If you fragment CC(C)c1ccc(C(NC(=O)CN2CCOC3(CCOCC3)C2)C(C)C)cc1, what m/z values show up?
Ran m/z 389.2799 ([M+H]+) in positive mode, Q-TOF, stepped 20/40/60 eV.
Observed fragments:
Product m/z,norm. int.
389.281,100
175.149,71
133.102,59
170.119,21
91.055,20
105.071,18
215.140,6
147.117,6
97.066,4
131.086,2
